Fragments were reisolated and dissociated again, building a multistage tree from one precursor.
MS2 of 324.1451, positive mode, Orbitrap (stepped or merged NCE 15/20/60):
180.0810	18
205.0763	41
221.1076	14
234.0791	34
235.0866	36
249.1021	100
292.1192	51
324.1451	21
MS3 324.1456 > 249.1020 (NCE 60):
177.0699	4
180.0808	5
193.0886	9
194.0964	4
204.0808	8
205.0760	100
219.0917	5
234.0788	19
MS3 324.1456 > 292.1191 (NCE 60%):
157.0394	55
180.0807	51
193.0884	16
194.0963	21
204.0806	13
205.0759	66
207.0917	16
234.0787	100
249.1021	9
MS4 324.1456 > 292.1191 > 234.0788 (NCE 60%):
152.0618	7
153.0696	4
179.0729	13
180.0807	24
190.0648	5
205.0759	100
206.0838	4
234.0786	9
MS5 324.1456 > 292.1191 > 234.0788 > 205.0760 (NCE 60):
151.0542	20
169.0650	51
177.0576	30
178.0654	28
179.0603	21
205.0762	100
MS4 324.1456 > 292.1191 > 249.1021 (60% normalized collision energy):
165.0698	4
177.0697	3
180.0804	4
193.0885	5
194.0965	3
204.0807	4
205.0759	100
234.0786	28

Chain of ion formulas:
C17H18N5O2+ -(CH4O)-> C16H14N5O+
1. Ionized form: [M+H]+
2. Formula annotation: C17H17N5O2
3. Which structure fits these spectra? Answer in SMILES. N(C(=O)C(OC)c1ccccc1)c1cccc(-c2nnnn2C)c1
